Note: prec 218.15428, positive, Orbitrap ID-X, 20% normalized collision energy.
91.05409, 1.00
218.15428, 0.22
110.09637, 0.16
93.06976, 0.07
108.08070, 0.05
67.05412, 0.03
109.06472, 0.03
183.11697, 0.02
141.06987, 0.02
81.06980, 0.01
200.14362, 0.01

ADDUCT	[M+H]+
NEUTRAL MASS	217.1467
CANDIDATE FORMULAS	C14H19NO (+1.6 ppm), C11H20FNO2 (-3.7 ppm)
FORMULA	C14H19NO
DIAGNOSTIC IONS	91.05409 = benzyl/tropylium
SMILES	NC1C2CCCC2C1OCc1ccccc1
